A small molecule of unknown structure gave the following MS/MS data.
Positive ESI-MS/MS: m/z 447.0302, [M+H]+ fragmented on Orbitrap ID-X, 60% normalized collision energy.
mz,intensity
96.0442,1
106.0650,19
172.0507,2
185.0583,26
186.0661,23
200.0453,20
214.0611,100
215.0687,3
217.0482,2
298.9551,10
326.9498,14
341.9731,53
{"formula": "C18H15IN4O2", "smiles": "COc1cc2c(cc1I)ncc1[nH]c(=O)n(C(C)c3ccccn3)c12"}
